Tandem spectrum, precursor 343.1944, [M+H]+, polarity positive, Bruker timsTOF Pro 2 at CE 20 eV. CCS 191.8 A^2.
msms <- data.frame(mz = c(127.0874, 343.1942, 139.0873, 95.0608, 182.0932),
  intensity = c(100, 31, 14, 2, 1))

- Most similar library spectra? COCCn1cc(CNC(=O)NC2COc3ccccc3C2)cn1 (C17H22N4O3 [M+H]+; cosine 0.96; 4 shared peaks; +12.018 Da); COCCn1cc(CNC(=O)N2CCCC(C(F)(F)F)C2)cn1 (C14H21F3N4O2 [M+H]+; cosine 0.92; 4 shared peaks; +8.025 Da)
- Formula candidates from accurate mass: C16H24F2N4O2 (+1.1 ppm), C11H25ClF2N8 (+3.6 ppm), C15H29ClF2N2O2 (-4.2 ppm); 41 CHNOPSFCl formulas within 10 ppm
- Which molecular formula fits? C16H24F2N4O2
- Elemental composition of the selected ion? C16H25F2N4O2+
- MS2 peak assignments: 127.0874 C6H11N2O+
- Present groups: methoxy; urea; pyrazole
- Tentative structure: COCCn1cc(CNC(=O)NC2CCC3(CC2)CC3(F)F)cn1
